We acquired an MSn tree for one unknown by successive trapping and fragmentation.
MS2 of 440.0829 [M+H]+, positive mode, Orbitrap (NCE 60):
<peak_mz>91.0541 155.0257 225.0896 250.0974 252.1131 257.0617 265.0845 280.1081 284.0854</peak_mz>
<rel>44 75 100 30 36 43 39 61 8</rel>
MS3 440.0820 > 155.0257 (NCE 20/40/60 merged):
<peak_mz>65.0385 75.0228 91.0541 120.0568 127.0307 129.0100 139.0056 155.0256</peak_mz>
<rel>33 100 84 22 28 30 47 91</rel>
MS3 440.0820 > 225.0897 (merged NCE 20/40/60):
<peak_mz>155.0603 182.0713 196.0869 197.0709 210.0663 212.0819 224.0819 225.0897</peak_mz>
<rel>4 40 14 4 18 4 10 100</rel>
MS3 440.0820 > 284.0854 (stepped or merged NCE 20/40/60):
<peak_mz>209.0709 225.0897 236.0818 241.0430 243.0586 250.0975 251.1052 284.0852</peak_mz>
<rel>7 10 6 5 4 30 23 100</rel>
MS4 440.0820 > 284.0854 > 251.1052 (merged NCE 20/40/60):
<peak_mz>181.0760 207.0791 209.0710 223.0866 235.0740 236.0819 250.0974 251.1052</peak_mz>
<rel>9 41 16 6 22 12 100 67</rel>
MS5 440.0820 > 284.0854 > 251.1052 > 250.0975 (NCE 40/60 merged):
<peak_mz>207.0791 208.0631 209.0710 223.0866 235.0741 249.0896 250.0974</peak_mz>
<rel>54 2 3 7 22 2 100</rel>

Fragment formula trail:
C22H19ClN3O3S+ -(C14H11N3O2S)-> C8H8ClO+
C22H19ClN3O3S+ -(C9H8ClO2S)-> C13H11N3O+
C22H19ClN3O3S+ -(C7H5ClO2)-> C15H14N3OS+ -(HS)-> C15H13N3O+ -(H)-> C15H12N3O+
1. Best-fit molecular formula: C22H18ClN3O3S
2. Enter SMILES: c1(OC(C)C(=O)Nc2ccc3c(c2)Sc2ncccc2C(=O)N3C)cccc(Cl)c1
